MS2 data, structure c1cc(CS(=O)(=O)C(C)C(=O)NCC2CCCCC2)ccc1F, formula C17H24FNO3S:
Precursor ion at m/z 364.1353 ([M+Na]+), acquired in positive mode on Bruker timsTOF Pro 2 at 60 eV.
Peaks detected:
77.037=0.137,77.039=0.098,77.043=0.123,79.051=0.073,79.054=0.082,79.056=0.052,83.029=0.145,95.036=0.078,105.031=0.073,105.036=0.147,108.055=0.052,109.044=1.000,109.049=0.227,117.060=0.050,122.055=0.026,135.046=0.648,137.048=0.043,157.075=0.030
